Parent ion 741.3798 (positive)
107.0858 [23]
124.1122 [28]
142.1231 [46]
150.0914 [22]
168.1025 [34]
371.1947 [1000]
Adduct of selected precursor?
[2M+H]+
What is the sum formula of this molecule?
C19H25F3N2O2
Main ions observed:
142.1231 C8H16NO+
RDB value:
7
Functional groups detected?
alcohol; urea; benzene ring; piperidine; trifluoromethyl
Structure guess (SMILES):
O=C(NCC(Cc1ccccc1)C(F)(F)F)N1CC2CCC1C(CO)C2
Instrument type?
Bruker timsTOF Pro 2
Energy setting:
20/40/60 eV combined
CCS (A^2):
254.8
